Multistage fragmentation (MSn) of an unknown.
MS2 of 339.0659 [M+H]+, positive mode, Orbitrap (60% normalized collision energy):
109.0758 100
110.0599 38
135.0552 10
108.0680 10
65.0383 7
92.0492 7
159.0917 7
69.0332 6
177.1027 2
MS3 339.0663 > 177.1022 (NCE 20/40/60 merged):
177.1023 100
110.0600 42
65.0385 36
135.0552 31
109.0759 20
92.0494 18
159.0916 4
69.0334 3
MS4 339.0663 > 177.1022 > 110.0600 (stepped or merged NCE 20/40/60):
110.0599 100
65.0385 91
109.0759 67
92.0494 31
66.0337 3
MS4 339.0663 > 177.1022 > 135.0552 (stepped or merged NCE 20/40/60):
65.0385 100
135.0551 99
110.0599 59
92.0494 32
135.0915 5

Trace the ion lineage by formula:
C16H17Cl2N2O2+ -(C6H4Cl2O)-> C10H13N2O+ -(C3H6)-> C7H7N2O+
Elemental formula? C16H16Cl2N2O2. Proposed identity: 4-(2,4-dichlorophenoxy)-N-(5-methylpyridin-2-yl)butanamide. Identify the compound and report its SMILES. Cc1ccc(NC(=O)CCCOc2ccc(Cl)cc2Cl)nc1.
